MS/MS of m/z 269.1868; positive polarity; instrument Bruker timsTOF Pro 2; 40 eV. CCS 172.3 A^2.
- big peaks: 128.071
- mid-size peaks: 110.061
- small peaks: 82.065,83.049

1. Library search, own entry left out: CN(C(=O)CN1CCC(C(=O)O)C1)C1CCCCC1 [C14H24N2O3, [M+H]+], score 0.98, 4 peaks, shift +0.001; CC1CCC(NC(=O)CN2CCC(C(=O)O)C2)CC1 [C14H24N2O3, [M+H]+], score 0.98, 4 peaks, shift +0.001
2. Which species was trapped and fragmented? [M+H]+
3. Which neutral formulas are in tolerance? C11H25FN2O4 (-1.2 ppm), C14H24N2O3 (+3.1 ppm), C9H25ClN6O (+6.3 ppm), C14H24F4 (-7.0 ppm), C7H21FN8O2 (+8.8 ppm); 10 CHNOPSFCl formulas within 10 ppm
4. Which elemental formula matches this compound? C14H24N2O3
5. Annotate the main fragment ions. 128.071 C6H10NO2+; 110.061 C6H8NO+
6. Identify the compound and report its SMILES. O=C(CN1CCC(C(=O)O)C1)NC1CCCCCC1
